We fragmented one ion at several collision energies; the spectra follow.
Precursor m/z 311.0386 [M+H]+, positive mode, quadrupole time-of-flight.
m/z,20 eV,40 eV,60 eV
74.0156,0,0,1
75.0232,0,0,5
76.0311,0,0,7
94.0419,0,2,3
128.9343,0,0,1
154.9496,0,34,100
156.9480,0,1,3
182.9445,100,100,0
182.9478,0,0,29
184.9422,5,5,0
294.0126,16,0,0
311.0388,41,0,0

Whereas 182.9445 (C7H4BrO+) is the most intense fragment under gentle conditions, 154.9496 (C6H4Br+) prevails under harsh ones.
Question: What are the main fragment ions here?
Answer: 294.0126 C13H13BrNO2+; 182.9445 C7H4BrO+; 154.9496 C6H4Br+
Question: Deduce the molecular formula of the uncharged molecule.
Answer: C13H15BrN2O2
Question: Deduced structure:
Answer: CC1CN(C(=O)c2ccccc2Br)CC1C(N)=O
